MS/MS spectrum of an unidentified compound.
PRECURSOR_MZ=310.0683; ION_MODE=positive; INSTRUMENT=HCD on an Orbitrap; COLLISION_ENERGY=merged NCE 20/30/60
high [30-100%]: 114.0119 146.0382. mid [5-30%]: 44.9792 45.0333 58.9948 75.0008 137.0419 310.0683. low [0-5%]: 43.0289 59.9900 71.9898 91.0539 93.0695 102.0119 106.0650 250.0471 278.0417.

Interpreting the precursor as [M+H]+ gives M = 310.0683 - 1.0073, i.e. 309.0610 Da.
Candidates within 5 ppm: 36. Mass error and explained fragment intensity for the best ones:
C13H15N3O2S2 +1.5 ppm, 100%
C10H16FN3O3S2 -2.2 ppm, 100%
C8H10F3N7OS -3.0 ppm, 98%
C11H17FNO4PS +3.3 ppm, 94%
C10H13F2N3O4S +5.0 ppm, 100%
Tied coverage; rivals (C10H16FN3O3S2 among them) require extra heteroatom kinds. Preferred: C13H15N3O2S2, +1.5 ppm, RDBE 8.
Fragment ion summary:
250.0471 C11H12N3S2+, loss of C2H4O2
146.0382 C4H8N3OS+, loss of C9H8OS
137.0419 C8H9S+, loss of C5H7N3O2S
114.0119 C3H4N3S+, loss of C10H12O2S
59.9900 CH2NS+, loss of C12H14N2O2S
58.9948 C2H3S+, loss of C11H13N3O2S
45.0333 C2H5O+, loss of C11H11N3OS2
44.9792 CHS+, loss of C12H15N3O2S
Matched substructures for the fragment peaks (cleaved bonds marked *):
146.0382 *Nc1nnc(COC)s1
137.0419 *CSc1ccc(C)cc1
114.0119 *Cc1nnc(N*)s1
The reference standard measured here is N-(5-Methoxymethyl-[1,3,4]thiadiazol-2-yl)-2-p-tolylsulfanyl-acetamide, C13H15N3O2S2, c1cc(C)ccc1SCC(=O)Nc1nnc(COC)s1.
